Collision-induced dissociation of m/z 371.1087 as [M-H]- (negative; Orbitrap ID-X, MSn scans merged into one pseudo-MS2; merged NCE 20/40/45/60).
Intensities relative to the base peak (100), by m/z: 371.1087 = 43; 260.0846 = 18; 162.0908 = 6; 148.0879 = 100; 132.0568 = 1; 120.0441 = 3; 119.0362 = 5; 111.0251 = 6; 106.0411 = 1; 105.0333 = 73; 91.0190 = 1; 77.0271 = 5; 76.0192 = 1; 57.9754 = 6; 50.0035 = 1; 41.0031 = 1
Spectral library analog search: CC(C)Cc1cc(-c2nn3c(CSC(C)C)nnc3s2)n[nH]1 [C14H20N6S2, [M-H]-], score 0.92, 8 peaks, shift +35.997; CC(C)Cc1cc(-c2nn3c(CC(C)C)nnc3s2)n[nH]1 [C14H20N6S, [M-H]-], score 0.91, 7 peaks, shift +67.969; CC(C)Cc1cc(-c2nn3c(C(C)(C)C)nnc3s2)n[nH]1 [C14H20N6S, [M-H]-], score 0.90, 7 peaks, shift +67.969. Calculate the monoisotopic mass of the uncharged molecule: 372.1169. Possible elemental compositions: C14H23F3N2O2S2 (+1.8 ppm), C18H18FN4O2P (+2.2 ppm), C17H17FN6OS (-2.4 ppm), C9H16ClF3N10O (+2.8 ppm); 62 CHNOPSFCl formulas within 5 ppm. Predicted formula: C17H17FN6OS. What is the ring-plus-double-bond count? 12. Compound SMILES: CC(C)Cc1cc(-c2nn3c(COc4ccc(F)cc4)nnc3s2)n[nH]1.
